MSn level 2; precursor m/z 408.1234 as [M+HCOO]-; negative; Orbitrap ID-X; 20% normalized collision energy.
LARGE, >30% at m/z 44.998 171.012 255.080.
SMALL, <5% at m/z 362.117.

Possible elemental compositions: C17H21N3O4S (-0.2 ppm), C12H19ClF5N5 (+0.8 ppm), C10H24ClFN5O4P (+3.7 ppm); 50 CHNOPSFCl formulas within 5 ppm. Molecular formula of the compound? C17H21N3O4S. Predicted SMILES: CC(N)CC(=O)NCc1cccnc1Oc1cccc(S(C)(=O)=O)c1.
